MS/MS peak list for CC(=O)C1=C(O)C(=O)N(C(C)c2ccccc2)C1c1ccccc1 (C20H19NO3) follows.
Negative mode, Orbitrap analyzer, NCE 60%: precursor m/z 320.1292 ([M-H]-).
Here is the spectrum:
# S (30-100%)
117.0703 [C9H9-]; 130.0417 [C9H6O-]; 131.0494 [C9H7O-]; 145.0651 [C10H9O-]
# M (5-30%)
41.0028 [C2HO-]; 41.9980 [CNO-]; 143.0495 [C10H7O-]; 158.0365 [C10H6O2-]; 173.0597 [C11H9O2-]; 200.0344 [C11H6NO3-]
# W (0-5%)
127.0548 [C10H7-]; 147.0446; 147.0807 [C10H11O-]; 199.0388 [C12H7O3-]
